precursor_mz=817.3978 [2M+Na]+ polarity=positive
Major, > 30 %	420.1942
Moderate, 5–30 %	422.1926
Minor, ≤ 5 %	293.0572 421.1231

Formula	C19H31N3O4S
Groups	alcohol, sulfonamide, urea, benzene ring, piperidine
Smiles	CCC1CCC(C)N(C(=O)NCc2ccccc2S(=O)(=O)N(C)CCO)C1
Instrument	Bruker timsTOF Pro 2
Collision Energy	40 eV
Ccs	275.0
